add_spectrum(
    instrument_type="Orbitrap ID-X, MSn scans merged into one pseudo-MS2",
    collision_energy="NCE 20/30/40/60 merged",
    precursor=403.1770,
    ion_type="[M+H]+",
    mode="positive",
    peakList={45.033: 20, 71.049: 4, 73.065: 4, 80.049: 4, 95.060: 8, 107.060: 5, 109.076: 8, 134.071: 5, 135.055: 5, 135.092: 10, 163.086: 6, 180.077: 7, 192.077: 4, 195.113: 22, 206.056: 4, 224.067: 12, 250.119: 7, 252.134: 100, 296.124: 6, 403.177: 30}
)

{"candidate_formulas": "C20H31FO3S2 (-0.4 ppm), C16H27F4N2O3P (+0.5 ppm), C20H23FN4O4 (-1.5 ppm), C19H26F3N2O2P (+3.3 ppm), C9H24F5N8O2P (+4.3 ppm); 61 CHNOPSFCl formulas within 5 ppm", "formula": "C20H23FN4O4", "fragments": "252.134 C12H18N3O3+; 250.119 C12H16N3O3+; 206.056 C9H8N3O3+; 180.077 C8H10N3O2+; 134.071 C7H8N3+; 73.065 C4H9O+; 71.049 C4H7O+; 45.033 C2H5O+", "smiles": "COCCCn1c(C(=O)Nc2ccc(C)c(F)c2)cc2c(=O)n(C)c(=O)n(C)c21"}
